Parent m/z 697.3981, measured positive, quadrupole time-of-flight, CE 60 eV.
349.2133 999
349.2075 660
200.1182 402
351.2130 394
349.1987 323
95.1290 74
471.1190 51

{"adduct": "[2M+H]+", "neutral_mass": "348.1950", "formula": "C21H24N4O", "precursor_ion": "C42H49N8O2+", "name": "N-ethyl-2-(4-{[(1-methyl-1H-imidazol-2-yl)methyl]amino}phenyl)-N-phenylacetamide", "smiles": "CCN(C(=O)Cc1ccc(NCc2nccn2C)cc1)c1ccccc1"}
